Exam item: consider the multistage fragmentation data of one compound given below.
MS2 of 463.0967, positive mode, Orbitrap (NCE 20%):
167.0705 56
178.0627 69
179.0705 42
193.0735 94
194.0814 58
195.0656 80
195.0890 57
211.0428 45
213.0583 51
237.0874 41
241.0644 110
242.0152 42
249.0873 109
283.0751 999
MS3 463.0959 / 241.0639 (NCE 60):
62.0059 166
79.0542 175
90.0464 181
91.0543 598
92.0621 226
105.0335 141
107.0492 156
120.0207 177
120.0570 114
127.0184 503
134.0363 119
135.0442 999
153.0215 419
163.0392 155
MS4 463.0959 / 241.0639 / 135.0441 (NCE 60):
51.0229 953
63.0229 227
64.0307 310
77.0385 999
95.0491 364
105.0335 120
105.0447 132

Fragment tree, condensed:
C19H20ClN6O4S+, minus C9H7ClN4O gives C10H13N2O3S+, minus C2H6N2OS gives C8H7O2+
Question: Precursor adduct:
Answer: [M+H]+
Question: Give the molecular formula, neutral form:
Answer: C19H19ClN6O4S
Question: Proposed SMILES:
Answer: COc1ccc(C=NNC(=O)CSc2nnnn2-c2ccc(Cl)cc2)c(OC)c1OC
